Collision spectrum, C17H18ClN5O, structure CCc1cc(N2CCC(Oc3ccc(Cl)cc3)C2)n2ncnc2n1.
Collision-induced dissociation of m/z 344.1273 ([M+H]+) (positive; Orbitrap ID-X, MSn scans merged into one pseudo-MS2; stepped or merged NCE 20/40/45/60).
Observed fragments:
(53.0386 14)
(67.0290 7)
(79.0290 8)
(134.0713 7)
(161.0696 13)
(176.0932 100)
(216.1246 10)
(344.1273 18)
